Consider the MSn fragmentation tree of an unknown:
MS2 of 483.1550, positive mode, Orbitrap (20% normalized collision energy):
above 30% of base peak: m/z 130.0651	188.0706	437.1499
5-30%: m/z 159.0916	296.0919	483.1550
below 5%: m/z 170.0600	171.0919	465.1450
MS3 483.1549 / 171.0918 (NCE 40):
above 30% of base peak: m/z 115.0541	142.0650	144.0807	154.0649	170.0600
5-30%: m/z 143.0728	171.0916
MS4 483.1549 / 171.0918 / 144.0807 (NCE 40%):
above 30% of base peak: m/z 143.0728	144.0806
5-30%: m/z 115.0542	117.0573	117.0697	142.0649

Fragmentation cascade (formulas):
C28H23N2O6+, minus C17H12O6 gives C11H11N2+, minus CHN gives C10H10N+
Adduct: [M+H]+
Elemental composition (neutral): C28H22N2O6
What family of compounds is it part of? Neoflavones
Proposed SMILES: O=C(COc1ccc2c(-c3ccccc3)cc(=O)oc2c1)NC(Cc1c[nH]c2ccccc12)C(=O)O
